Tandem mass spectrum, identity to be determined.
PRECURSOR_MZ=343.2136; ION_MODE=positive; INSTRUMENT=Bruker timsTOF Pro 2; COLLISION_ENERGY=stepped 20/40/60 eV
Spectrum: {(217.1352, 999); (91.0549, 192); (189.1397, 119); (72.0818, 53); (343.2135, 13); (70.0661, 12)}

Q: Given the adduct [M+H]+, what is the neutral mass? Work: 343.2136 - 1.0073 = 342.2063 Da.
33 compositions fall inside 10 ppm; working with C19H26N4O2 (+2.2 ppm; RDBE 9).
Consistent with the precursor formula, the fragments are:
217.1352 C13H17N2O+, loss of C6H10N2O
189.1397 C12H17N2+, loss of C7H10N2O2
91.0549 C7H7+, loss of C12H20N4O2; benzyl/tropylium
72.0818 C4H10N+, loss of C15H17N3O2
Which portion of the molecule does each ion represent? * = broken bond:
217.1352 *CN(C)C1CCN(Cc2ccccc2)C1=O
91.0549 *Cc1ccccc1
We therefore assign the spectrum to CN(Cc1noc(C(C)(C)C)n1)C1CCN(Cc2ccccc2)C1=O, a compound of formula C19H26N4O2.
